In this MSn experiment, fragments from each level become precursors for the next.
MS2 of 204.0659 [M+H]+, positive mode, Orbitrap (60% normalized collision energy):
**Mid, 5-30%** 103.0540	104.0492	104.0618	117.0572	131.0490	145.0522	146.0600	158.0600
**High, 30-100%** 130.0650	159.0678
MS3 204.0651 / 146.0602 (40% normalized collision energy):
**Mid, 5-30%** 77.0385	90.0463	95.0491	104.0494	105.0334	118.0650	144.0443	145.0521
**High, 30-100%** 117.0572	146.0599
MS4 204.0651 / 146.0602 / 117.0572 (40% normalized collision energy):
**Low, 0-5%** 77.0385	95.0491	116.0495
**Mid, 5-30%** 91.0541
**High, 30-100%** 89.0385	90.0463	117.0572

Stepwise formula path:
C11H10NO3+, minus C2H2O2 gives C9H8NO+, minus CHO gives C8H7N+
Question: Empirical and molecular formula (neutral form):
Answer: C11H9NO3
Question: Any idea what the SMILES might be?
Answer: O=C(O)Cn1ccc(=O)c2ccccc21
